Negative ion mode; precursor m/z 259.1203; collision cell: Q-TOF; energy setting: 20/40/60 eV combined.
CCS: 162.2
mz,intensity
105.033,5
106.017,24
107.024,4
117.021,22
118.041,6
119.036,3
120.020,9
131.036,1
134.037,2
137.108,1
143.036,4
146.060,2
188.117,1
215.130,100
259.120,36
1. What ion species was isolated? [M-H]-
2. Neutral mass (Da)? 260.1273
3. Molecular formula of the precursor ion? C13H15N4O2-
4. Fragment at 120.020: C5H2N3O-
5. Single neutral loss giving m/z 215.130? CO2
6. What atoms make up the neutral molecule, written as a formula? C13H16N4O2
7. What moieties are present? amide, nitrile, pyrimidine
8. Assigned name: 1-[2-(azepan-1-yl)-2-oxoethyl]-6-oxo-1,6-dihydropyrimidine-5-carbonitrile
9. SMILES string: N#Cc1cncn(CC(=O)N2CCCCCC2)c1=O
